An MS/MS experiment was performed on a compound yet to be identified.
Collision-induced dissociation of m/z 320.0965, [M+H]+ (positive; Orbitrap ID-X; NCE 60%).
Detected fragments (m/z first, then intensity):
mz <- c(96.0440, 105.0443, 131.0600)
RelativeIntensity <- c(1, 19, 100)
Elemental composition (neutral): C17H13N5S
Notes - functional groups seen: thioether, pyridine, imidazole
Deduced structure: c1cncc(-c2ccc(SCc3cn4ccccc4n3)nn2)c1
